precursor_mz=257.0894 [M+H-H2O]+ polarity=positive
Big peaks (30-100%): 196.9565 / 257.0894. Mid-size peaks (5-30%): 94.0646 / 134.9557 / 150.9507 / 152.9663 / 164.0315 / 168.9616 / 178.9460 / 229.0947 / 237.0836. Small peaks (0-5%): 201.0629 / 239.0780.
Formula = C12H13F3N2O2
Fragments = 239.0780 C12H10F3N2+, 237.0836 C12H11F2N2O+, 229.0947 C11H12F3N2+, 201.0629 C9H8F3N2+, 94.0646 C6H8N+
Smiles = O=C(O)C1CCCN(c2ncccc2C(F)(F)F)C1
Instrument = Orbitrap ID-X
Collision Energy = 20% (normalized)
